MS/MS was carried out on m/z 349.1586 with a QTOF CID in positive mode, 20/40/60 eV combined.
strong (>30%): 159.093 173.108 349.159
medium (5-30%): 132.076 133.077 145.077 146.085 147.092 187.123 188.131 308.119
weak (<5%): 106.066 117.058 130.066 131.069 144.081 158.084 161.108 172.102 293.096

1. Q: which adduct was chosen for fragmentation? [M+H]+
2. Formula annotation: C18H24N2O3S
3. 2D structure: Cc1cccc2c1N(C1CC1)CCN2C(=O)C1CCCCS1(=O)=O
